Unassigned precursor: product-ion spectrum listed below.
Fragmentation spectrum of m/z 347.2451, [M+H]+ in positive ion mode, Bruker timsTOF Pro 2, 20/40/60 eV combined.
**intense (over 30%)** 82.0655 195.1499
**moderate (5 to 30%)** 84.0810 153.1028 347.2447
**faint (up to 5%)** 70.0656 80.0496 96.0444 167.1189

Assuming [M+H]+, what neutral mass results? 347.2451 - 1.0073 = 346.2378 Da.
The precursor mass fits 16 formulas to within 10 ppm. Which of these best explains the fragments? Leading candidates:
C16H31FN4O3 -0.6 ppm, 100%
C12H30N10S +0.8 ppm, 100%
C19H30N4O2 +2.7 ppm, 100%
C14H31ClN8 +5.2 ppm, 100%
C14H28F2N8 -7.7 ppm, 100%
Candidates C19H30N4O2 and C12H30N10S explain the spectrum equally; C19H30N4O2 is correct (+2.7 ppm, RDBE 7).
Main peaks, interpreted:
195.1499 C11H19N2O+, loss of C8H12N2O
153.1028 C8H13N2O+, loss of C11H18N2O
84.0810 C5H10N+, loss of C14H21N3O2
82.0655 C5H8N+, loss of C14H23N3O2
All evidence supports C19H30N4O2 with the connectivity N(CC1CCC1)C(=O)CN1CCC(Oc2ccnc(CN(C)C)c2)C1.
